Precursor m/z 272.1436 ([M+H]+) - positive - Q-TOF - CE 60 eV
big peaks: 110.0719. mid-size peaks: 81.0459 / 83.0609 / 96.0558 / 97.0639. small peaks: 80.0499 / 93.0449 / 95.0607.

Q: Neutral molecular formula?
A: C12H21N3O2S
Q: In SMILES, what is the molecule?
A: CN(c1ccn(C)n1)S(=O)(=O)CCC1CCCC1
